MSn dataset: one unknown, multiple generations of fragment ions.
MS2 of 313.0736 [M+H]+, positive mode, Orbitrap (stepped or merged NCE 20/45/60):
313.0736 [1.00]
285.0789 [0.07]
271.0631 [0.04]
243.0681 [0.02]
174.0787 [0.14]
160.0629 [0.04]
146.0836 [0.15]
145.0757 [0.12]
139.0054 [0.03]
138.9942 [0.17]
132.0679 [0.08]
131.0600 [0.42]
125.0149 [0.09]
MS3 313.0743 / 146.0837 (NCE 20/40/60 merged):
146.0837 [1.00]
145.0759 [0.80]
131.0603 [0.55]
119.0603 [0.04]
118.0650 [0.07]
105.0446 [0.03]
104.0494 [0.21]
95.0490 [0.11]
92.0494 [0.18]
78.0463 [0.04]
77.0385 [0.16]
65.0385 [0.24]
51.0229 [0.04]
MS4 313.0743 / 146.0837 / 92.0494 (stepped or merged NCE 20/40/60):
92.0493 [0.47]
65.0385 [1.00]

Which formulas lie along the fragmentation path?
C17H14ClN2O2+, minus C8H4ClO2 gives C9H10N2+
Q: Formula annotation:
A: C17H13ClN2O2
Q: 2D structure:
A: C(=O)(Cn1c(=O)c(C)nc2ccccc21)c1ccc(Cl)cc1
